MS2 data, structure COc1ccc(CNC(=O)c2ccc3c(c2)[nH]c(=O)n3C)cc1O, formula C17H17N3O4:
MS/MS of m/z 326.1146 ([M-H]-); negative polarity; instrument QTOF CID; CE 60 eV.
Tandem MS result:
ms2 <- data.frame(mass = c(132.0331, 146.0481, 147.0568),
  intensity = c(32, 100, 26),
  annotation = c("C7H4N2O-", "C8H6N2O-", "C8H7N2O-"))
Ion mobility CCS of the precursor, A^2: 187.9
